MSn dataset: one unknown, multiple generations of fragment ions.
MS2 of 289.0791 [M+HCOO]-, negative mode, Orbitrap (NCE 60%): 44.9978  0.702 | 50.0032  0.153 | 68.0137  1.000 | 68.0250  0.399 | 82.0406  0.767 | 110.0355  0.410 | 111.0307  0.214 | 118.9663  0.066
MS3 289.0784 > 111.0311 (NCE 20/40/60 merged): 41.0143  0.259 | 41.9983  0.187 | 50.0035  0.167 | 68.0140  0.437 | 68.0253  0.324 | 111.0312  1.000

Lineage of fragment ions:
C9H13N4O7- -(C6H10O6)-> C3H3N4O-
FORMULA	C8H12N4O5
CLASS	Organooxygen compounds / Carbohydrates and carbohydrate conjugates
SMILES	Nc1ncn(C2OC(CO)C(O)C2O)c(=O)n1
NAME	5-azacytidine
